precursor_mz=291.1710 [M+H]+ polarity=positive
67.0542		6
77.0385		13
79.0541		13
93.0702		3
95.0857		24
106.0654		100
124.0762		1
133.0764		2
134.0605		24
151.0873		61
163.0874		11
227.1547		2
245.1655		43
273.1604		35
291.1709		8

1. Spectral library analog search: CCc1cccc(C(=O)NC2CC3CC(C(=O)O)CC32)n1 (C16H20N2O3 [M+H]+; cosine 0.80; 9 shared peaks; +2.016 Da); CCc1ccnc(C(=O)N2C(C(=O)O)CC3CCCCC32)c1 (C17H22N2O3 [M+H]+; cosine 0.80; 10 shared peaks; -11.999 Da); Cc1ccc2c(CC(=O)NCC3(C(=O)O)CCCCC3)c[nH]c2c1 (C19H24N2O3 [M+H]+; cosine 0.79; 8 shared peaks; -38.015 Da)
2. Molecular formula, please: C16H22N2O3
3. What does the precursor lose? CH2O2 (formic acid (or H2O + CO)) to 245.1655
4. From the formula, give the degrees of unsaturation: 7
5. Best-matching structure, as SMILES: CCc1ccnc(C(=O)NCC2(C(=O)O)CCCCC2)c1
6. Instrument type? Bruker timsTOF Pro 2
7. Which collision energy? stepped 20/40/60 eV
8. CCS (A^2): 173.1
